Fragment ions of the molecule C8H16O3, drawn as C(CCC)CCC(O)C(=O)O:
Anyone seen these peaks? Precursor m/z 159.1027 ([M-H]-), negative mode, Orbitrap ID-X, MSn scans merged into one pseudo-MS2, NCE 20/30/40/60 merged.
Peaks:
159.1018 ... 1.00 (C8H15O3-),
141.0917 ... 0.03 (C8H13O2-),
113.0969 ... 0.90 (C7H13O-),
111.0816 ... 0.15 (C7H11O-),
109.0659 ... 0.09 (C7H9O-),
85.0658 ... 0.03 (C5H9O-),
84.0216 ... 0.02 (C4H4O2-),
55.0188 ... 0.08 (C3H3O-)
